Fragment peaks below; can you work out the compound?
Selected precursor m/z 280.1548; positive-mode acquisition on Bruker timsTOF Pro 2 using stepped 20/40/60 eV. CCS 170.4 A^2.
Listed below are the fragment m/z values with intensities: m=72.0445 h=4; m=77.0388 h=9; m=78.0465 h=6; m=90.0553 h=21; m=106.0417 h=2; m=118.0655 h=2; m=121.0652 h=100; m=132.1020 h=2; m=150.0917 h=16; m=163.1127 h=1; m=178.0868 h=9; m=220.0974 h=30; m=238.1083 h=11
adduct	[M+H]+
formula	C15H21NO4
smiles	COc1ccc(CC(=O)NCCC(=O)OC(C)C)cc1
